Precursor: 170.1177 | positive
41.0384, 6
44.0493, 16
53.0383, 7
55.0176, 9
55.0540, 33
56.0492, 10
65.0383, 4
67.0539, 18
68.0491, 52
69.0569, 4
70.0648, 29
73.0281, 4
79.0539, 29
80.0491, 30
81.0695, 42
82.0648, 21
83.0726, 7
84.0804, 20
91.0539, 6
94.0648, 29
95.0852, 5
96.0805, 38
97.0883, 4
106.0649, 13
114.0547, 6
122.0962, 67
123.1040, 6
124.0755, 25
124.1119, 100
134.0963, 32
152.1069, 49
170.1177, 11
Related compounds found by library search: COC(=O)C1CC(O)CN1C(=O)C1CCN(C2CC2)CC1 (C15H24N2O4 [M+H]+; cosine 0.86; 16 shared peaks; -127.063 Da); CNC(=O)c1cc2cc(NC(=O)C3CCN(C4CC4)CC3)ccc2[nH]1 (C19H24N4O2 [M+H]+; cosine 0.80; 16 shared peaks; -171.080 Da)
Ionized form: [M+H]+
MolecularFormula: C9H15NO2
Elemental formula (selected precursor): C9H16NO2+
Determine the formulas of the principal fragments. 152.1069 C9H14NO+, 124.1119 C8H14N+, 122.0962 C8H12N+, 81.0695 C6H9+, 68.0491 C4H6N+
Which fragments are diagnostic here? 70.0648 = pyrrolinium (proline/pyrrolidine immonium)
SMILES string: O=C(O)C1CC2CCCCN2C1
Instrument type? Orbitrap ID-X
Which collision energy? NCE 60
